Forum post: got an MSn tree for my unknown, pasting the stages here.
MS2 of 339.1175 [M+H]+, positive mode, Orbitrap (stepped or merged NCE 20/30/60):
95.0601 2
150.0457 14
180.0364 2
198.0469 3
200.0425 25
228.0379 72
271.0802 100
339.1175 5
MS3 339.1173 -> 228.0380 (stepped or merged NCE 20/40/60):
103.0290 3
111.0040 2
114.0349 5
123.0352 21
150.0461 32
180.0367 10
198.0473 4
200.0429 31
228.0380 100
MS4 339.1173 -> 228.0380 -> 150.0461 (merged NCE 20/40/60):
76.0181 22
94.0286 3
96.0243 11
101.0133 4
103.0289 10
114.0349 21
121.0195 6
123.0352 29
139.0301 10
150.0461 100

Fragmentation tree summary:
C14H14F3N6O+ -(C5H9N3)-> C9H5F3N3O+
FORMULA	C14H13F3N6O
SMILES	Cn1nc(C(F)(F)F)c2cc(C(=O)NCCn3cccn3)cnc21
